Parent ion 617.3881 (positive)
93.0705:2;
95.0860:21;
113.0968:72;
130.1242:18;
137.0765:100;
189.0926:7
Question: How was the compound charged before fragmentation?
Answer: [2M+H]+
Question: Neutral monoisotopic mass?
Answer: 308.1900
Question: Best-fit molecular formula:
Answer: C17H25FN2O2
Question: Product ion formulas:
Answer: 137.0765 C9H10F+; 130.1242 C7H16NO+; 113.0968 C7H13O+; 95.0860 C7H11+
Question: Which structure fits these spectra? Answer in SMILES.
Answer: Cc1cc(CNC(=O)NC(C)C2CCOCC2)cc(C)c1F
Question: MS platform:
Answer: Bruker timsTOF Pro 2
Question: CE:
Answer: 60 eV
Question: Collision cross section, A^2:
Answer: 250.0
